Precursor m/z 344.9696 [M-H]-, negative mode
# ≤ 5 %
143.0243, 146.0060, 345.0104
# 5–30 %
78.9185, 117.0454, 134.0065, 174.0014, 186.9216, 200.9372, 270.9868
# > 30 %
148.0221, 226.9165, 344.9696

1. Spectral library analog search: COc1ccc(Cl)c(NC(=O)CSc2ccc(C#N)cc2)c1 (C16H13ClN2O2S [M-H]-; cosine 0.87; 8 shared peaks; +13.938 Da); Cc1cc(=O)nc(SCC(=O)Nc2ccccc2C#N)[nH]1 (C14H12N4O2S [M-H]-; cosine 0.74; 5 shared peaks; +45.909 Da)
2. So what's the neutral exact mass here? 345.9775
3. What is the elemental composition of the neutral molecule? C15H11BrN2OS
4. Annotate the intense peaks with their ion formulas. 226.9165 C8H4BrOS-, 148.0221 C8H6NS-, 117.0454 C7H5N2-
5. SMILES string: N#Cc1ccc(NC(=O)CSc2ccc(Br)cc2)cc1
6. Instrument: Orbitrap ID-X
7. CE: NCE 20%
